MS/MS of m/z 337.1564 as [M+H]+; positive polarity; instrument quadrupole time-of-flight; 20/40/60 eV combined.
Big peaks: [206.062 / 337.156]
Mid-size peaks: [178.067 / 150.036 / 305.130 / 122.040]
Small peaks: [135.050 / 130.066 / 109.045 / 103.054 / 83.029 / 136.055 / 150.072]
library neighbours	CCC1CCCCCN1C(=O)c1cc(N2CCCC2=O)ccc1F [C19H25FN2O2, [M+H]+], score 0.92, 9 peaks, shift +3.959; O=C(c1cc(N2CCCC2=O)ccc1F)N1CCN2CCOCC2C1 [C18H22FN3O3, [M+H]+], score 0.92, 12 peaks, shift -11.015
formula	C17H21FN2O4
fragments	305.130 C16H18FN2O3+; 206.062 C11H9FNO2+; 178.067 C10H9FNO+; 150.036 C8H5FNO+; 135.050 C8H6FN+; 130.066 C9H8N+; 122.040 C7H5FN+; 109.045 C7H6F+
neutral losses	CH4O (methanol) to 305.130
diagnostic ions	109.045 = fluorobenzyl
groups	amide; lactam; methoxy; benzene ring; morpholine; aryl fluoride
name	1-{4-fluoro-3-[2-(methoxymethyl)morpholine-4-carbonyl]phenyl}pyrrolidin-2-one
smiles	c1(N2CCCC2=O)ccc(F)c(C(=O)N2CCOC(COC)C2)c1
